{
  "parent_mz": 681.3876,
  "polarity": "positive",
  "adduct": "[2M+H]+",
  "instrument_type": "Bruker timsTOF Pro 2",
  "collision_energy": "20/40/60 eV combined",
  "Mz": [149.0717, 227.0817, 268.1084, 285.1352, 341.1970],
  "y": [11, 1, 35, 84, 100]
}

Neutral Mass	340.1899
Formula	C19H24N4O2
Fragments	341.1970 C19H25N4O2+; 285.1352 C15H17N4O2+; 268.1084 C15H14N3O2+; 149.0717 C8H9N2O+
Name	N-[4-(tert-butylcarbamoyl)phenyl]-4-ethyl-2-methylpyrimidine-5-carboxamide
Smiles	O=C(Nc1ccc(C(=O)NC(C)(C)C)cc1)c1cnc(C)nc1CC
